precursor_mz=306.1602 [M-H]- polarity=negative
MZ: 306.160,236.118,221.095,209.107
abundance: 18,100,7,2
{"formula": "C19H21N3O", "fragments": "236.118 C15H14N3-, 221.095 C14H11N3-", "rdbe": "11", "groups": "amide; benzene ring; imidazole", "smiles": "CCCC(=O)Nc1cc(-c2nc3ccc(C)cc3[nH]2)ccc1C", "name": "N-[2-METHYL-5-(6-METHYL-1H-1,3-BENZODIAZOL-2-YL)PHENYL]BUTANAMIDE", "instrument": "Orbitrap ID-X", "collision_energy": "NCE 45%"}
